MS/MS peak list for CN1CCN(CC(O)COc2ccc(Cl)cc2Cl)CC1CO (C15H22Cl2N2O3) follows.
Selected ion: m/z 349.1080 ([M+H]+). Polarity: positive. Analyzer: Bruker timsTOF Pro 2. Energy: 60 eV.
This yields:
174.973 : 0.27 / 171.150 : 0.61 / 144.960 : 0.34 / 113.108 : 0.60 / 112.100 : 0.27 / 111.092 : 0.41 / 111.000 : 0.37 / 100.077 : 0.43 / 99.092 : 1.00 / 98.084 : 0.84 / 97.077 : 0.88 / 82.065 : 0.49
